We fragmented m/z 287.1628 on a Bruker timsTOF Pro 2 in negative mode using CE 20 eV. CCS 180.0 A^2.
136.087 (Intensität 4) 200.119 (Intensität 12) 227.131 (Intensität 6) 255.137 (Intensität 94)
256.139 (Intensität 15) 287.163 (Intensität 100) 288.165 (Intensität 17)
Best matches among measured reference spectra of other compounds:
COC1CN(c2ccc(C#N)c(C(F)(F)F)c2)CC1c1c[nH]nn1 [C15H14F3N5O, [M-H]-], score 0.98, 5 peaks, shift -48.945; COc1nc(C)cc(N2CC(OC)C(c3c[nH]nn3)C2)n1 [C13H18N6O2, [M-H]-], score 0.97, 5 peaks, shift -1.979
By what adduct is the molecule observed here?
[M-H]-
Exact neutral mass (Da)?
288.1699
Formula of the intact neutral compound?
C14H20N6O
Which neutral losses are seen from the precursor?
CH4O (methanol) to 255.137
Calc. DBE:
8
Structure, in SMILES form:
CCc1nc(C)cc(N2CC(OC)C(c3c[nH]nn3)C2)n1
